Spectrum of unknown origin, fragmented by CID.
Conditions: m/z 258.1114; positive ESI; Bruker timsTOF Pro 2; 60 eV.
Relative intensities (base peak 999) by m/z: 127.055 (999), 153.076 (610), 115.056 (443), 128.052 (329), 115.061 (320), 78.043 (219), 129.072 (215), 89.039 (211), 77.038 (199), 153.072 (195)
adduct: [M+H]+
formula: C15H15NO3
smiles: CC(C(=O)NCC(=O)O)c1ccc2ccccc2c1
